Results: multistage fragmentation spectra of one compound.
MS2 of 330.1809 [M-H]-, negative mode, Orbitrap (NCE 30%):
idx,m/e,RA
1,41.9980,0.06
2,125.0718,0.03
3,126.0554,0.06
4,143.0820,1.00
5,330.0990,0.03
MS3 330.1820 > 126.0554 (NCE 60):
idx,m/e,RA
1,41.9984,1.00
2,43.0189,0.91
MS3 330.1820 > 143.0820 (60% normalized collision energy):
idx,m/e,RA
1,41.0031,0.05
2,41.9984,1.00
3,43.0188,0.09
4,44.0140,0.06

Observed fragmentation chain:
C18H24N3O3- -(C12H16N2O)-> C6H8NO2-
C18H24N3O3- -(C12H13NO)-> C6H11N2O2-
Elemental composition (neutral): C18H25N3O3. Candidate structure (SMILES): Cc1ccc2c(c1)C(NC(=O)NCC1CCC(C(N)=O)O1)C(C)C2.
